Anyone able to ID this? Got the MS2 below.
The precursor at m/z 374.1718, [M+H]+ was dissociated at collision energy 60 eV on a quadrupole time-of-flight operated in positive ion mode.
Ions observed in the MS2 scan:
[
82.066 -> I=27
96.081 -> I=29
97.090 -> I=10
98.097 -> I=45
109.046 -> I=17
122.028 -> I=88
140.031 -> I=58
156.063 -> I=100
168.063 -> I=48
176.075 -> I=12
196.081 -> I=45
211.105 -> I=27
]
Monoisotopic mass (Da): 373.1636. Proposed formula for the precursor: C17H26F2N3O2S+. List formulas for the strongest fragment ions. 168.063 C9H8F2N+; 156.063 C8H8F2N+; 140.031 C7H4F2N+; 122.028 C3H8NO2S+; 98.097 C6H12N+. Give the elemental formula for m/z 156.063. C8H8F2N+. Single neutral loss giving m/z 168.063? C8H18N2O2S. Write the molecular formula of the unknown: C17H25F2N3O2S. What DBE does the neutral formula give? 6. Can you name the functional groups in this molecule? tertiary amine; aniline nitrogen; sulfonamide; benzene ring; piperidine; piperazine; aryl fluoride. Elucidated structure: CS(=O)(=O)N1CCCC(CN2CCN(c3cc(F)ccc3F)CC2)C1. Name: 1-(2,5-difluorophenyl)-4-[(1-methanesulfonylpiperidin-3-yl)methyl]piperazine.
